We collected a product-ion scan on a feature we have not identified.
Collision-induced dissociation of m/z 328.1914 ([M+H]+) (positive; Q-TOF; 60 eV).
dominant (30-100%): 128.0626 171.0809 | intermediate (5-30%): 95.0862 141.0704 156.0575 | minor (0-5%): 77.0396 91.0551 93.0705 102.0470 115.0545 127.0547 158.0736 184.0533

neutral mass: 327.1834
formula: C20H25NO3
rdbe: 9
groups: amide, alcohol, methoxy, benzene ring
smiles: C1CC(CO)CCC1NC(=O)Cc1cccc2ccc(OC)cc12
name: 2-(7-methoxynaphthalen-1-yl)-N-[(1s,4s)-4-(hydroxymethyl)cyclohexyl]acetamide
